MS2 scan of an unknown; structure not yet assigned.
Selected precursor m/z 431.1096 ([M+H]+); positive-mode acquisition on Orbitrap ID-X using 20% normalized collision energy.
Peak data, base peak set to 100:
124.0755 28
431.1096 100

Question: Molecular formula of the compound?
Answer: C21H17ClF2N4O2
Question: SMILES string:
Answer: C=CC(=O)N1CCN(c2ncnc3c(F)c(-c4c(O)cccc4F)c(Cl)cc23)CC1
